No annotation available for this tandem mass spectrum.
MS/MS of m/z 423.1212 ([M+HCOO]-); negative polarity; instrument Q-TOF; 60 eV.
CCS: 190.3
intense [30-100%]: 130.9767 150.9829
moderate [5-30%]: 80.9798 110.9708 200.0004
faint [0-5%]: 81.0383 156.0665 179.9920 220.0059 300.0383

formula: C16H21F3N2O3S
smiles: CC(C)CC(NC(=O)c1cscc1C(F)(F)F)C(=O)N1CCOCC1
